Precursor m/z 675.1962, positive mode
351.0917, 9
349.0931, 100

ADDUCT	[2M+Na]+
FORMULA	C15H19ClN2O4
PRECURSOR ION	C30H38Cl2N4NaO8+
INSTRUMENT	Bruker timsTOF Pro 2
COLLISION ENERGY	20/40/60 eV combined
CCS	247.9
